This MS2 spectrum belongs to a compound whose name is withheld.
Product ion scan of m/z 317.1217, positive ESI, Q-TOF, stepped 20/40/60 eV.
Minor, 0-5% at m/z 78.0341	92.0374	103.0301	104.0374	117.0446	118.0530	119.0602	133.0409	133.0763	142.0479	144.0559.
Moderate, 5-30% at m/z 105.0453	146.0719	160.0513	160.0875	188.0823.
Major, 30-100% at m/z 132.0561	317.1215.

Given [M+H]+, one obtains M = 317.1217 - 1.0073 = 316.1144 Da.
Accurate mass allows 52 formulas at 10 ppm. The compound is C16H14F2N4O (+2.7 ppm, 11 rings plus double bonds).
Reading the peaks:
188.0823 C10H10N3O+, loss of C6H5F2N
160.0513 C8H6N3O+, loss of C8H9F2N
132.0561 C7H6N3+, loss of C9H9F2NO
119.0602 C7H7N2+, loss of C9H8F2N2O
118.0530 C7H6N2+, loss of C9H9F2N2O
Spectrum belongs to 2-[(6-cyanopyridin-3-yl)(ethyl)amino]-N-(2,6-difluorophenyl)acetamide (C16H14F2N4O); structure given as c1cc(N(CC)CC(=O)Nc2c(F)cccc2F)cnc1C#N.
